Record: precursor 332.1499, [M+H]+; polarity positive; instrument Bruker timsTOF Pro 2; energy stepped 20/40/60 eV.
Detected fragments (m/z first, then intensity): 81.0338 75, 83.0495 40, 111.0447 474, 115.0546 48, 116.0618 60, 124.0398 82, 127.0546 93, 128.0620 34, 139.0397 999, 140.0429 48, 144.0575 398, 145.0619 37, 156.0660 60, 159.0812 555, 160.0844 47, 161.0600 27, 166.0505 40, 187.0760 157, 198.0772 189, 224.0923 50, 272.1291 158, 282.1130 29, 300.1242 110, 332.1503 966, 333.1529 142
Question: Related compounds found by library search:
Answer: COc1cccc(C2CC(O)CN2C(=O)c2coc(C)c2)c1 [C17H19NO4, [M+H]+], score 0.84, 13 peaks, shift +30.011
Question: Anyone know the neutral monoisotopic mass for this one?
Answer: 331.1420
Question: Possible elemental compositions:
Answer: C12H27Cl2N3O3 (-1.0 ppm), C18H21NO5 (+2.0 ppm), C16H23F2NO2S (+2.6 ppm), C16H18FN5O2 (-5.5 ppm); 44 CHNOPSFCl formulas within 10 ppm
Question: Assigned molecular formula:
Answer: C18H21NO5
Question: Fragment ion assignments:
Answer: 198.0772 C9H12NO4+; 159.0812 C11H11O+; 144.0575 C10H8O+; 139.0397 C7H7O3+; 111.0447 C6H7O2+
Question: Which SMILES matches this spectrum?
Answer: COCc1ccc(C(=O)N2CC(O)CC2c2cccc(OC)c2)o1
